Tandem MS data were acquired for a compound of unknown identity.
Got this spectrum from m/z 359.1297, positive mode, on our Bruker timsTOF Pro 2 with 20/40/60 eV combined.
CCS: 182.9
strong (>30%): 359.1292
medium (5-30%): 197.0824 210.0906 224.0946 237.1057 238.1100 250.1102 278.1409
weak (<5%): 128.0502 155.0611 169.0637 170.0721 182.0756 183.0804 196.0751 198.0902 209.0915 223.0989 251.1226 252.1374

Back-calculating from [M+H]+, 359.1297 - 1.0073 yields a neutral mass of 358.1224 Da.
Note: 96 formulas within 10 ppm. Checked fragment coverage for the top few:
C13H19FN6O3S +0.2 ppm, 95%
C14H23N4O3PS -1.2 ppm, 95%
C13H17ClF2N8 -2.4 ppm, 95%
C16H18N6O2S +3.4 ppm, 100%
The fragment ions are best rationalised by C16H18N6O2S (delta +3.4 ppm, RDBE 11).
Here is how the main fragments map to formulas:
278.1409 C16H16N5+, loss of H3NO2S
250.1102 C14H12N5+, loss of C2H7NO2S
238.1100 C13H12N5+, loss of C3H7NO2S
224.0946 C12H10N5+, loss of C4H9NO2S
223.0989 C13H11N4+, loss of C3H8N2O2S
197.0824 C11H9N4+, loss of C5H10N2O2S
ID: c1nc2nc(-c3ccccc3)cc(N3CCC(S(N)(=O)=O)CC3)n2n1  FORMULA: C16H18N6O2S
